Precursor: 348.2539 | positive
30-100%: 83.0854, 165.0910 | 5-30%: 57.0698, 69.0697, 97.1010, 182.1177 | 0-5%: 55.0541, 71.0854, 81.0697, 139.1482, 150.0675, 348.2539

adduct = [M+H]+
neutral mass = 347.2460
formula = C21H33NO3
fragments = 182.1177 C10H16NO2+; 165.0910 C10H13O2+; 139.1482 C10H19+; 97.1010 C7H13+; 83.0854 C6H11+; 81.0697 C6H9+; 69.0697 C5H9+; 57.0698 C4H9+
smiles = C1CC(CCCC)CCC1C(=O)NCCc1ccc(OC)c(OC)c1
instrument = Orbitrap ID-X
collision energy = NCE 30
